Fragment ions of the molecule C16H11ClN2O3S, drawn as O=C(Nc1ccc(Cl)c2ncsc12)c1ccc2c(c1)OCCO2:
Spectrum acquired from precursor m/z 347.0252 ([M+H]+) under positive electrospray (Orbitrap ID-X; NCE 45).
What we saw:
<productMz>137.0593 150.0007 163.0387 182.9775 185.9773 210.9729 255.0220 311.0484 347.0254</productMz>
<i>9 4 100 11 13 7 14 90 9</i>
